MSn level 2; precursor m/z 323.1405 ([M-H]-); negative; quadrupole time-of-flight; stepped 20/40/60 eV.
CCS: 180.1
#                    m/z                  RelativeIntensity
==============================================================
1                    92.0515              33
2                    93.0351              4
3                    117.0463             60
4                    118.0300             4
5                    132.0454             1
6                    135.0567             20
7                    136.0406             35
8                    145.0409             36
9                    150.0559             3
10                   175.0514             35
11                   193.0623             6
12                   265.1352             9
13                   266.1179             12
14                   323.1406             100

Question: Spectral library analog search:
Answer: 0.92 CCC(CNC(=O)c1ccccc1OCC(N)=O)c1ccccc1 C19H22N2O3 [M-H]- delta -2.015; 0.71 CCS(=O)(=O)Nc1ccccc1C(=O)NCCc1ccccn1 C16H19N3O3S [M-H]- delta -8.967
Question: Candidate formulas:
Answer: C19H20N2O3 (+1.2 ppm), C9H18F6N6 (-6.0 ppm), C17H19F3N2O (+8.7 ppm); 43 CHNOPSFCl formulas within 10 ppm
Question: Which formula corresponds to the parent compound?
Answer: C19H20N2O3
Question: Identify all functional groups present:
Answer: amide, benzene ring
Question: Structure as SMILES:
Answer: NC(=O)COc1ccccc1C(=O)NC1CCc2ccccc2C1
